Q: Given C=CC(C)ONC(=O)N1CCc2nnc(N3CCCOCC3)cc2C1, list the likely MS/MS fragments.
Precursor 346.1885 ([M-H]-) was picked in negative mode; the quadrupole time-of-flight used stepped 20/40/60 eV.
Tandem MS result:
Large (over 30%): m/z 175.0990, 231.1255
Medium (5 to 30%): m/z 133.0650, 148.0514, 171.0674, 173.0834, 232.1329
Small (up to 5%): m/z 118.0633, 131.0476, 146.0352, 146.0709, 172.0765, 204.1150
Ion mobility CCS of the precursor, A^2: 195.3
